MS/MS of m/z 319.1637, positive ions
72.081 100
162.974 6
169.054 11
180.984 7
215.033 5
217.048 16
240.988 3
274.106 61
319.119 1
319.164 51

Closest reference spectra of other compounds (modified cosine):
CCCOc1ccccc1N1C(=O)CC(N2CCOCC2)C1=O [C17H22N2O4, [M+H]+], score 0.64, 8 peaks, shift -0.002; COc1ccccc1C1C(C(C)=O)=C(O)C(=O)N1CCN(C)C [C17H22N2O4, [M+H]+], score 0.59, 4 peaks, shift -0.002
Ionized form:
[M+H]+
Candidate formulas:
C18H23FN2S (-0.5 ppm), C8H21F3N8S (+0.7 ppm), C16H25F2O2P (+1.3 ppm); 17 CHNOPSFCl formulas within 5 ppm
Provide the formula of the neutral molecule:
C18H23FN2S
List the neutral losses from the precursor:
C2H7N (dimethylamine or ethylamine) to 274.106
What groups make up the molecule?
tertiary amine; benzene ring; aryl fluoride
Inferred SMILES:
CN(C)CCN(C)Cc1ccccc1Sc1ccccc1F
Which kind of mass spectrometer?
Orbitrap ID-X
Which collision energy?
NCE 20%
